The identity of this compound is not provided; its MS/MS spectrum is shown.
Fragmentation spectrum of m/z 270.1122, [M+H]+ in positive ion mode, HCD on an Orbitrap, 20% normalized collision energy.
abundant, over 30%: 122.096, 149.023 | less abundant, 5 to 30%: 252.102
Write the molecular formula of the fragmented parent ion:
C16H16NO3+
What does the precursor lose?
H2O (water) to 252.102
So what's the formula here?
C16H15NO3
Moieties:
carboxylic acid, amide, benzene ring
Which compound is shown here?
Ftaxilide
Resolved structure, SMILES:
c1ccc(C(=O)Nc2c(C)cccc2C)c(C(=O)O)c1
